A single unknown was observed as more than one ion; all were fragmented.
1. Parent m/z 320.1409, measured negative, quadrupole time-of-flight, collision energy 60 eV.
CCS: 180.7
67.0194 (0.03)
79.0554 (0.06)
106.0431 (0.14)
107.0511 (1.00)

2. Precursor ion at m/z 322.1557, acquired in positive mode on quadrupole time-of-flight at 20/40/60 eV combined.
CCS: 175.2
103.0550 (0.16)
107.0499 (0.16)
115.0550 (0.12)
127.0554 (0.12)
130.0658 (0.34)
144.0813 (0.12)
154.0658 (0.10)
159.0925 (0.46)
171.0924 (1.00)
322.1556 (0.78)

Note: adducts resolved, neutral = 321.1482 from 320.1409 as [M-H]-; 321.1484 from 322.1557 as [M+H]+.
{"formula": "C19H19N3O2", "fragments": "from the [M-H]- precursor, 107.0511 C7H7O-; 79.0554 C6H7-", "name": "2-(3-hydroxyphenyl)-N-[(1-methyl-3-phenyl-1H-pyrazol-4-yl)methyl]acetamide", "smiles": "Cn1cc(CNC(=O)Cc2cccc(O)c2)c(-c2ccccc2)n1"}
